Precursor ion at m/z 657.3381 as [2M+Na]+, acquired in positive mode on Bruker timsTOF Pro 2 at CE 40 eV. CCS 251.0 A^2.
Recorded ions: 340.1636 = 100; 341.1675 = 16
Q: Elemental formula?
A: C17H23N3O3
Q: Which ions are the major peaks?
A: 340.1636 C17H23N3NaO3+
